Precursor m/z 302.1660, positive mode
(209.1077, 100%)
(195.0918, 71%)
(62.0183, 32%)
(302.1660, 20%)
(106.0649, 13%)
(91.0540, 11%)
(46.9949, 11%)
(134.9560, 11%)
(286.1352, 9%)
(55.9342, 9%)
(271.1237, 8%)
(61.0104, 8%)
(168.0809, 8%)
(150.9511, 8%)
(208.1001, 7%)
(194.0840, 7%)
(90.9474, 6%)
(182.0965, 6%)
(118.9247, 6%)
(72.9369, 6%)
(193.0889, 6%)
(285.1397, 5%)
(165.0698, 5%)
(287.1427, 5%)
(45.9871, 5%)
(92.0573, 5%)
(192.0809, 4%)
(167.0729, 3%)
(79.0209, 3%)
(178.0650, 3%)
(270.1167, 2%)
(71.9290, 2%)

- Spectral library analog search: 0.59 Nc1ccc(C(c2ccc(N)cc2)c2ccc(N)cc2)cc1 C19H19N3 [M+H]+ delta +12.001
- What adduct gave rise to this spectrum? [M+H]+
- Neutral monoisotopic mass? 301.1579
- Candidate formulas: C7H18F3N9O (+0.3 ppm), C9H22ClF2N7 (-2.0 ppm), C20H19N3 (+2.7 ppm), C14H21F2N3O2 (-4.8 ppm), C12H23N5O2S (+4.9 ppm); 10 CHNOPSFCl formulas within 5 ppm
- Give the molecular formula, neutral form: C20H19N3
- Peak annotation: 286.1352 C19H16N3+; 209.1077 C14H13N2+; 195.0918 C13H11N2+
- Annotated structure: CC1=CC(=C(c2ccc(N)cc2)c2ccc(N)cc2)C=CC1=N
- MS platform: Orbitrap ID-X
- Energy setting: NCE 60
